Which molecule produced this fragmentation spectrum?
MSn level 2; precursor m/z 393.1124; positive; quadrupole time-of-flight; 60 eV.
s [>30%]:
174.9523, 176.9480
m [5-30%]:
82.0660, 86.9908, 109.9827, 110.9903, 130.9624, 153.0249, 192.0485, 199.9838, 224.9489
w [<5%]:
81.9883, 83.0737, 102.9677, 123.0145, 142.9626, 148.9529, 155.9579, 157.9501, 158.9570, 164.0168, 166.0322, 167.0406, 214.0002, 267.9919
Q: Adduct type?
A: [M+H]+
Q: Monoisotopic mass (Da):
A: 392.1040
Q: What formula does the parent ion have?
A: C16H23F2N2O3S2+
Q: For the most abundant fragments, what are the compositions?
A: 224.9489 C6H3F2O3S2+, 199.9838 C7H6NO2S2+, 176.9480 C5H2FO2S2+, 174.9523 C5H3O3S2+, 130.9624 C4H3OS2+, 110.9903 C5H3OS+, 109.9827 C5H2OS+, 82.0660 C5H8N+
Q: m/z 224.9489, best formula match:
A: C6H3F2O3S2+
Q: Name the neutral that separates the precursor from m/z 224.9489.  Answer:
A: C10H20N2
Q: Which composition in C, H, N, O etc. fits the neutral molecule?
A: C16H22F2N2O3S2
Q: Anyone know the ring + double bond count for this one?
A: 6
Q: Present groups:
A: amide, tertiary amine, thiophene
Q: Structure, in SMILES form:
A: O=C(c1sccc1S(=O)(=O)C(F)F)N1CCCN(C2CCCC2)CC1
Q: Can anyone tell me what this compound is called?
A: 1-cyclopentyl-4-(3-difluoromethanesulfonylthiophene-2-carbonyl)-1,4-diazepane
